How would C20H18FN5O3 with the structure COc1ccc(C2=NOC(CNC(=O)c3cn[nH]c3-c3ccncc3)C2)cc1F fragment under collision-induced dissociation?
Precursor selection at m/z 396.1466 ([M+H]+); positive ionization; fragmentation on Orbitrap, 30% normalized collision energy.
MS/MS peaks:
172.0506 / 999 [C9H6N3O+]
207.0930 / 610 [C11H12FN2O+]
225.1036 / 256 [C11H14FN2O2+]
396.1465 / 61 [C20H19FN5O3+]
140.0507 / 44 [C7H7FNO+]
229.1086 / 30 [C12H13N4O+]
